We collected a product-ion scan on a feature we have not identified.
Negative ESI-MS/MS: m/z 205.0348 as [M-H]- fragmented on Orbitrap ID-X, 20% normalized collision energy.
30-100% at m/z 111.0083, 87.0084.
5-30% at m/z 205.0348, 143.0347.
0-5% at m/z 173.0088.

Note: [M-H]- assumed; M = 205.0348 + 1.0073 = 206.0421 Da.
How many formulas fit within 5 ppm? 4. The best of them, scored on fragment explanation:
C8H9ClF2N2 -0.8 ppm, 0%
C7H10O7 -2.8 ppm, 100%
C8H11FO3S +3.8 ppm, 87%
Annotation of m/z 143.0347 as C6H7O4- requires C7H10O7; C8H11FO3S cannot supply it.
Top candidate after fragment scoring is C7H10O7 at -2.8 ppm with RDBE 3.
Fragment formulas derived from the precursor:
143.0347 C6H7O4-, loss of CH2O3
111.0083 C5H3O3-, loss of C2H6O4
87.0084 C3H3O3-, loss of C4H6O4
Where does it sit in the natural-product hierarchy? Fatty acids > Fatty Acids and Conjugates
Structure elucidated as COC(=O)CC(O)(CC(=O)O)C(=O)O; its formula is C7H10O7.
